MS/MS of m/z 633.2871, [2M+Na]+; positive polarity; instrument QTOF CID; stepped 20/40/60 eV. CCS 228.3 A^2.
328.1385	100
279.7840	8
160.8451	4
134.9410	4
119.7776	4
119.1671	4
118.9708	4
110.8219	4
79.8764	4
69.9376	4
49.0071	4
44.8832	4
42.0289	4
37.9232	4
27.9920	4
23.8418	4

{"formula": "C14H19N5O3", "precursor_ion": "C28H38N10NaO6+", "fragments": "328.1385 C14H19N5NaO3+", "smiles": "CCOC(=O)N1CCCC(c2nc(-c3nc(C)c[nH]3)no2)C1"}
